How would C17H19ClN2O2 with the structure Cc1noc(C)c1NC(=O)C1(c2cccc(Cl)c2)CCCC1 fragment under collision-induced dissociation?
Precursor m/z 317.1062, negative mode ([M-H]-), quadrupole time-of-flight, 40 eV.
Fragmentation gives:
96.0326 0.07 "C4H4N2O-" / 97.0189 0.03 / 111.0007 0.06 "C6H4Cl-" / 111.0813 0.04 / 123.0193 0.79 "C5H3N2O2-" / 138.0433 1.00 "C6H6N2O2-" / 143.0858 0.03 "C11H11-" / 179.0635 0.13 "C11H12Cl-" / 198.0922 0.30 / 225.0798 0.08 / 234.0694 0.03 / 261.0572 0.41 "C14H12ClNO2-"
CCS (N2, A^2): 175.1
